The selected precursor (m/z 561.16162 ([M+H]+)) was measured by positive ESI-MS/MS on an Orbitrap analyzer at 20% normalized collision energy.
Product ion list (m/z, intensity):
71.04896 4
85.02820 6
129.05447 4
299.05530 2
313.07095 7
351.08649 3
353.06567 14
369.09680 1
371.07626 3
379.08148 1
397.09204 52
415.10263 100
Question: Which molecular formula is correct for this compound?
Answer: C27H28O13
Question: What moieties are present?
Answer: ketone; phenol; alcohol; glycoside; benzene ring
Question: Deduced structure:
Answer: CC1OC(c2c(O)cc3oc(-c4ccc(O)cc4)cc(=O)c3c2O)C(OC2OC(C)C(O)C(O)C2O)C(O)C1=O
Question: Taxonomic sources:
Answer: Zea mays
